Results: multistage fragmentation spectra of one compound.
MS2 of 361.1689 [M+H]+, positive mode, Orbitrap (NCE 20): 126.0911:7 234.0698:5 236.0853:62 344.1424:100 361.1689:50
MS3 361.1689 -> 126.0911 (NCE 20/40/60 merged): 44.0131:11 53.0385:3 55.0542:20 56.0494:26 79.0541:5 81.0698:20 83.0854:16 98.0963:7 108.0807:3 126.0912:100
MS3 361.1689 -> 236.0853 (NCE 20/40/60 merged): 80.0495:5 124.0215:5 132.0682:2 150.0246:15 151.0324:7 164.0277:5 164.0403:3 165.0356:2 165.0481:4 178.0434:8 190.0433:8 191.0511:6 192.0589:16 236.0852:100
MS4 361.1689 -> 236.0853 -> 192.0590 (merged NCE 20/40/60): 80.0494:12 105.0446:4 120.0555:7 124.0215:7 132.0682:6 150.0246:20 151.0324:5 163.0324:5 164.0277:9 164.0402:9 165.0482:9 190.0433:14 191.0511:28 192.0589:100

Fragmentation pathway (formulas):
C18H25N4O2S+ -(C11H13N3OS)-> C7H12NO+
C18H25N4O2S+ -(C7H11NO)-> C11H14N3OS+ -(C2H4O)-> C9H10N3S+
{"formula": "C18H24N4O2S", "smiles": "NC1CCCC(C(=O)Nc2ccc3nc(N4CCOCC4)sc3c2)C1"}
